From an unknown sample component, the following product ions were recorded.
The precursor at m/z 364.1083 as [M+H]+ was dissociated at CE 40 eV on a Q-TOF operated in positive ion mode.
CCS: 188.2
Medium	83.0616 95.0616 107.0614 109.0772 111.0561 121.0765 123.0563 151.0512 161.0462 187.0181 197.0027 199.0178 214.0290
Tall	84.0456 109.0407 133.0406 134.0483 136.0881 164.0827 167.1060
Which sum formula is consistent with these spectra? C15H17N5O4S. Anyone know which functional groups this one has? sulfonamide, pyridine, pyrazole. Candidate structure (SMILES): Cc1noc2ncc(S(=O)(=O)NC3CCOC3c3cnn(C)c3)cc12. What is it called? 3-methyl-N-[(2R,3S)-2-(1-methyl-1H-pyrazol-4-yl)oxolan-3-yl]-[1,2]oxazolo[5,4-b]pyridine-5-sulfonamide.
